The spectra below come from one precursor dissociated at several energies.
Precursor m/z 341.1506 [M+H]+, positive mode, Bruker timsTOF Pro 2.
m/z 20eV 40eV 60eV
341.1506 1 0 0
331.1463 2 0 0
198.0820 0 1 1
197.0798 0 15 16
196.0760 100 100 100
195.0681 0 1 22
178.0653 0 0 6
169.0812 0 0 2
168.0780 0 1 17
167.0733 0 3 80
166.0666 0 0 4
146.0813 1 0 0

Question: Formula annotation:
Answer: C19H20N2O4
Question: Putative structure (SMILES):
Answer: O=C(O)CC1CN(C(=O)c2ccccc2Nc2ccccc2)CCO1
